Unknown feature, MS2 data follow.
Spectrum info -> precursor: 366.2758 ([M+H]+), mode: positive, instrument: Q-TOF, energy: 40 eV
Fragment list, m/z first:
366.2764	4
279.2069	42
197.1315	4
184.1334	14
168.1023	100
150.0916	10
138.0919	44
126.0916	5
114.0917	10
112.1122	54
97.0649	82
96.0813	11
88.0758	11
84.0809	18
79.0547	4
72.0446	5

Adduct [M+H]+ -> M = 366.2758 - 1.0073 = 365.2685 Da
Got 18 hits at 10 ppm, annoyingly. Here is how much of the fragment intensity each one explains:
C13H35N9OS 0.0 ppm, 86%
C20H35N3O3 +1.9 ppm, 99%
C16H31N9O +9.2 ppm, 71%
The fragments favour C20H35N3O3 (+1.9 ppm; RDBE 5).
Annotated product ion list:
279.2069 C16H27N2O2+, loss of morpholine (C4H9NO)
184.1334 C10H18NO2+, loss of C10H18N2O
168.1023 C9H14NO2+, loss of C11H22N2O
138.0919 C8H12NO+, loss of C12H24N2O2
112.1122 C7H14N+, loss of C13H22N2O3
97.0649 C6H9O+, loss of C14H27N3O2
96.0813 C6H10N+, loss of C14H26N2O3
88.0758 C4H10NO+, loss of C16H26N2O2
84.0809 C5H10N+, loss of C15H26N2O3
Compound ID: 1-cyclohexyl-N-{[4-(morpholin-4-yl)oxan-4-yl]methyl}azetidine-3-carboxamide; molecular formula C20H35N3O3; SMILES O=C(NCC1(N2CCOCC2)CCOCC1)C1CN(C2CCCCC2)C1
